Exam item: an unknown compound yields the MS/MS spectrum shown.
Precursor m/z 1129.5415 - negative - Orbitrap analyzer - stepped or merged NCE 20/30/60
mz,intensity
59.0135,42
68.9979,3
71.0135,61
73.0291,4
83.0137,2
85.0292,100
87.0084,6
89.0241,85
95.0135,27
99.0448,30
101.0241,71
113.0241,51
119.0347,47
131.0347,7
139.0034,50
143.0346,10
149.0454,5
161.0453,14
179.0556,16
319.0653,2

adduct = [M-H]-
formula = C55H86O24
np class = Terpenoids > Triterpenoids > Oleanane triterpenoids
smiles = CC=C(C)C(=O)OC1C(O)C2(COC(C)=O)C(O)CC3(C)C(=CCC4C5(C)CCC(OC6OC(C(=O)O)C(OC7OC(CO)C(O)C(O)C7O)C(O)C6OC6OC(CO)C(O)C(O)C6O)C(C)(CO)C5CCC43C)C2CC1(C)C
main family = Sapindaceae
